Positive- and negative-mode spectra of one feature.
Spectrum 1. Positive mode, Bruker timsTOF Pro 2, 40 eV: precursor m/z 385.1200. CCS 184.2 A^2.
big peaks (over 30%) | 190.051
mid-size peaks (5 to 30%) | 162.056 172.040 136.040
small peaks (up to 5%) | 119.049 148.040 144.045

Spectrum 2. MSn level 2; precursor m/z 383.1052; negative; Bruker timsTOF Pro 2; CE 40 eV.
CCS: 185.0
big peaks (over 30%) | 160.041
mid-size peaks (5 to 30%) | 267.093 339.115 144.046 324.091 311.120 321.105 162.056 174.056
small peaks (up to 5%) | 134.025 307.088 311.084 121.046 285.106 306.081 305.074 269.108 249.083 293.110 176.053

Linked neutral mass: 384.1127 from 385.1200 as [M+H]+; 384.1125 from 383.1052 as [M-H]-
Formula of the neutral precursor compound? C20H17FN2O5
Which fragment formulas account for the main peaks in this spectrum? from the [M+H]+ precursor, 172.040 C10H6NO2+, 136.040 C7H6NO2+, 119.049 C8H7O+
Structure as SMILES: N1(C(=O)c2cccc3c2OC(C)C(=O)N3)CCc2c(F)ccc(C(=O)O)c2C1
